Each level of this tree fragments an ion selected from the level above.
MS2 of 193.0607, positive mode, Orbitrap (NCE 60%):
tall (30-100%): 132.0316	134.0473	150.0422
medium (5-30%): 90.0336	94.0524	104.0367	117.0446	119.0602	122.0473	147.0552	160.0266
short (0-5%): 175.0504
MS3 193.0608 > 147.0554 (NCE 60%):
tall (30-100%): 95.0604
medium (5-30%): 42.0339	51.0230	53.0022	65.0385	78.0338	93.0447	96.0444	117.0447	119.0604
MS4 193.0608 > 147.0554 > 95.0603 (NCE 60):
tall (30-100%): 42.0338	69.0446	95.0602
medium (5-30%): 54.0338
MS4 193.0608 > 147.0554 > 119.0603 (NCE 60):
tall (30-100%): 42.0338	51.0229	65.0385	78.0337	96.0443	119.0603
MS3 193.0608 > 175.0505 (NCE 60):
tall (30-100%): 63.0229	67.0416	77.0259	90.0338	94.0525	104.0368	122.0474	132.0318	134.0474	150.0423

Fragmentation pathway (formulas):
C9H9N2O3+ -(CH2O2)-> C8H7N2O+ -(C3O)-> C5H7N2+
C9H9N2O3+ -(CH2O2)-> C8H7N2O+ -(CO)-> C7H7N2+
C9H9N2O3+ -(H2O)-> C9H7N2O2+
- which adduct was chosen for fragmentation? [M+H]+
- Predicted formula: C9H8N2O3
- Which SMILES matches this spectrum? COc1ccn2ccnc2c1C(=O)O
- Library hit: 7-METHOXYIMIDAZO[1,2-A]PYRIDINE-8-CARBOXYLIC ACID
